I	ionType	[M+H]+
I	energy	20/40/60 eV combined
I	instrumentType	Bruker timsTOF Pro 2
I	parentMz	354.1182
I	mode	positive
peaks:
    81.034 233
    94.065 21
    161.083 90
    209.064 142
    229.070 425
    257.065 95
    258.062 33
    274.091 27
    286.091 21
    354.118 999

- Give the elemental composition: C15H14F3N5O2
- Give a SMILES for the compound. Cc1nc2nc(C(F)(F)F)nn2c(C)c1CC(=O)NCc1ccco1
- Name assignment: 2-[5,7-dimethyl-2-(trifluoromethyl)-[1,2,4]triazolo[1,5-a]pyrimidin-6-yl]-N-[(furan-2-yl)methyl]acetamide
